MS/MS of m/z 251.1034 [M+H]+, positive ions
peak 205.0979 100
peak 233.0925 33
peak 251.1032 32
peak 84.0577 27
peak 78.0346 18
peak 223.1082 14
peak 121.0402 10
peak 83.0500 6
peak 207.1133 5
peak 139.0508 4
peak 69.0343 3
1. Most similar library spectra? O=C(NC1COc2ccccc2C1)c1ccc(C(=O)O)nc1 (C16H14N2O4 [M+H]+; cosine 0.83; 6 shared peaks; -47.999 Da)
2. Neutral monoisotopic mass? 250.0954
3. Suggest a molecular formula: C12H14N2O4
4. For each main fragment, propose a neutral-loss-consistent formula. 233.0925 C12H13N2O3+, 223.1082 C11H15N2O3+, 207.1133 C11H15N2O2+, 205.0979 C11H13N2O2+, 121.0402 C6H5N2O+, 84.0577 C5H8O+, 83.0500 C5H7O+, 78.0346 C5H4N+
5. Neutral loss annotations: H2O (water) to 233.0925, CO (carbon monoxide) to 223.1082, CO2 (carbon dioxide) to 207.1133, CH2O2 (formic acid (or H2O + CO)) to 205.0979
6. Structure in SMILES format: CC1(NC(=O)c2ccnc(C(=O)O)c2)CCOC1
7. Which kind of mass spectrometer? Bruker timsTOF Pro 2
8. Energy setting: stepped 20/40/60 eV
9. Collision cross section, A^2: 162.9
